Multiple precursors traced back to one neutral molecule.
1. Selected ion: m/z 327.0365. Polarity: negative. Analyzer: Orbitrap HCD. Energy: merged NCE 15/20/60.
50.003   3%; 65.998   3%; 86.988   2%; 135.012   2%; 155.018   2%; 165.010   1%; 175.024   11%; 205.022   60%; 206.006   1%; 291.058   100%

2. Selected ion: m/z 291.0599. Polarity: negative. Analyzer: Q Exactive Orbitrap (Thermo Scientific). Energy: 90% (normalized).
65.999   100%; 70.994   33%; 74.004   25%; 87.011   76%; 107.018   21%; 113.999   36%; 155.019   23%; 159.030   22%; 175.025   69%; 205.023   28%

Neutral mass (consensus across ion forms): 292.0671 from 327.0365 as [M+Cl]-; 292.0672 from 291.0599 as [M-H]-
FORMULA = C11H11F3N2O4
FRAGMENTS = from the [M-H]- precursor, 205.023 C7H4F3N2O2-, 175.025 C7H4F3NO-, 87.011 C6HN-, 74.004 C5N-, 65.999 C3NO-
CLASS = Benzene and substituted derivatives / Trifluoromethylbenzenes
SMILES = CC(C)(O)C(=O)Nc1ccc([N+](=O)[O-])c(C(F)(F)F)c1
NAME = Hydroxyflutamide
